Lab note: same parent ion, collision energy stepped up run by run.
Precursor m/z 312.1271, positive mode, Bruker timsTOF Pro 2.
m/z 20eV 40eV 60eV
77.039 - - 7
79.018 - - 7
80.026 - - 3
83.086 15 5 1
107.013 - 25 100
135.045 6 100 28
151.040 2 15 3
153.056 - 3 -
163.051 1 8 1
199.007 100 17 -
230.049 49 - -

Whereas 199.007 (C8H7O4S+) is the most intense fragment under gentle conditions, 107.013 (C6H3O2+) prevails under harsh ones.
Adduct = [M+H]+
Fragments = 230.049 C9H12NO4S+, 199.007 C8H7O4S+, 135.045 C8H7O2+, 107.013 C6H3O2+, 83.086 C6H11+
Formula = C15H21NO4S
Smiles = c12ccc(S(=O)(=O)N(C)C3CC(C)(C)C3)cc1OCCO2
Name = N-(3,3-dimethylcyclobutyl)-N-methyl-2,3-dihydro-1,4-benzodioxine-6-sulfonamide
